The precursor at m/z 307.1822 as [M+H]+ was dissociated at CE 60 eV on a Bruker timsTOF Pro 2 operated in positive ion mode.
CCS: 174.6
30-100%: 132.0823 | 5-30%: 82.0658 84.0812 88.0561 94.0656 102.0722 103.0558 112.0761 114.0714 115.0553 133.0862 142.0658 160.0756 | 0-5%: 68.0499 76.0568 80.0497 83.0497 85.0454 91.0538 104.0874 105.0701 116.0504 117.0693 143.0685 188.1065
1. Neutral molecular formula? C17H23FN2O2
2. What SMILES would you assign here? O=C(CCN1CC(F)CC1CO)N1CCc2ccccc2C1
